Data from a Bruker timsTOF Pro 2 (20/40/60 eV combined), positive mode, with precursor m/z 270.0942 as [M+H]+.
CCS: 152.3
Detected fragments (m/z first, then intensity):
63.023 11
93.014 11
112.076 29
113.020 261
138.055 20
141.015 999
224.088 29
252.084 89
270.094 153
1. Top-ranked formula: C13H13F2NO3
2. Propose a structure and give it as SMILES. CC1C(C(=O)O)CCN1C(=O)c1c(F)cccc1F
3. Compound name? 1-(2,6-difluorobenzoyl)-2-methylpyrrolidine-3-carboxylic acid
